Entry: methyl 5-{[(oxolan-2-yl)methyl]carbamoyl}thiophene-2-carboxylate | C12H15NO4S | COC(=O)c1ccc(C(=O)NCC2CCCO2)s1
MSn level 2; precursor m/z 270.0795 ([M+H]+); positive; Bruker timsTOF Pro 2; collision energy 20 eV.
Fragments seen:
85.066 51
168.996 999
186.023 170
252.070 35
270.080 316
